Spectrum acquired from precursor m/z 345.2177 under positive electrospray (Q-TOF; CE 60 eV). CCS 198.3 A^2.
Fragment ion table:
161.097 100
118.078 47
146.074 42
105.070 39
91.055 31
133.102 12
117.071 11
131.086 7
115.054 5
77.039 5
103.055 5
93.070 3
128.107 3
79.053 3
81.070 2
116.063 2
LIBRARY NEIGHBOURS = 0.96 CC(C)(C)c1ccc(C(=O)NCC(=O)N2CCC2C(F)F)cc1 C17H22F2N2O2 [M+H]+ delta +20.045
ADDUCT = [M+H]+
NEUTRAL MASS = 344.2100
FORMULA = C20H28N2O3
FRAGMENTS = 161.097 C11H13O+, 146.074 C10H10O+, 133.102 C10H13+, 131.086 C10H11+, 118.078 C9H10+, 117.071 C9H9+, 115.054 C9H7+, 91.055 C7H7+
DIAGNOSTIC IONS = 77.039 = phenyl
SMILES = CC(C)(C)c1ccc(C(=O)NCC(=O)N2CC3(CCOCC3)C2)cc1
